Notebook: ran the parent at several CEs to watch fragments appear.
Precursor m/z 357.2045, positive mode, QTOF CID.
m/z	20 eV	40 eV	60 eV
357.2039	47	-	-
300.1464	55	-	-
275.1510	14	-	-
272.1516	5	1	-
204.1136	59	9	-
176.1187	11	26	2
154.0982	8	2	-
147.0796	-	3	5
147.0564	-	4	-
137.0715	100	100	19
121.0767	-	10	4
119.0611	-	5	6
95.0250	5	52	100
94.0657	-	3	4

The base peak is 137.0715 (C7H9N2O+) when the collision energy is low and 95.0250 (C4H3N2O+) when it is high.
adduct: [M+H]+
formula: C18H24N6O2
smiles: CCCn1cc(C(=O)NC2CC(=O)N(C3CC3)C2c2ccnn2C)cn1
